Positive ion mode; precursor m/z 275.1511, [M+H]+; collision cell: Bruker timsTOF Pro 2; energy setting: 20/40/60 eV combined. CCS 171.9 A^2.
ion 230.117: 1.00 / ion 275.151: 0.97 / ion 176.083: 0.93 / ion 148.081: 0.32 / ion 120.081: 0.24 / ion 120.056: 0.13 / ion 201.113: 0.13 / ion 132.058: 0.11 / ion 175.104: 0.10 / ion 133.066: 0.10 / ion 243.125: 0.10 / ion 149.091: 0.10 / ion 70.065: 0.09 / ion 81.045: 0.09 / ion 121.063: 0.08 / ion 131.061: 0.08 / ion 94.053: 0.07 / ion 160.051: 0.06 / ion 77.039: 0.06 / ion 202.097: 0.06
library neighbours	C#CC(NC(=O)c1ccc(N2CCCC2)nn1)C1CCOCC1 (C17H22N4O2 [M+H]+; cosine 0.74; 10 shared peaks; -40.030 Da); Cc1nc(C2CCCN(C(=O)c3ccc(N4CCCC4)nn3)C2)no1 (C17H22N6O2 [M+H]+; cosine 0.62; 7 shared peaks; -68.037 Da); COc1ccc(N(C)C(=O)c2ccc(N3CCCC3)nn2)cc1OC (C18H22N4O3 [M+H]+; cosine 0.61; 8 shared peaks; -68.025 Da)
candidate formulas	C14H18N4O2 (+3.1 ppm), C13H22O6 (+8.0 ppm), C11H22N4O2S (-9.2 ppm); 13 CHNOPSFCl formulas within 10 ppm
formula	C14H18N4O2
precursor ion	C14H19N4O2+
name	N-(1-methoxybut-3-yn-2-yl)-6-(pyrrolidin-1-yl)pyridazine-3-carboxamide
smiles	C#CC(COC)NC(=O)c1ccc(N2CCCC2)nn1
